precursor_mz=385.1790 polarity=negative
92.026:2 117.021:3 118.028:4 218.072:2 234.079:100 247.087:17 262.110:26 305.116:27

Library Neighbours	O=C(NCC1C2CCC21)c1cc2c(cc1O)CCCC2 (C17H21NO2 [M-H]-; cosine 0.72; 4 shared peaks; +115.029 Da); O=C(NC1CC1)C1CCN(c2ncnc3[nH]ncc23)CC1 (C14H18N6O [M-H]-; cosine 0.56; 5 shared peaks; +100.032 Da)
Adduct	[M-H]-
Formula	C22H22N6O
Fragments	305.116 C16H13N6O-, 262.110 C15H12N5-, 234.079 C13H8N5-, 118.028 C7H4NO-, 117.021 C5HN4-
Smiles	O=C(C#CC1CCC1)NCCC1CN(c2ncnc3[nH]ncc23)c2ccccc21
Instrument	Bruker timsTOF Pro 2
Collision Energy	60 eV
Ccs	192.5
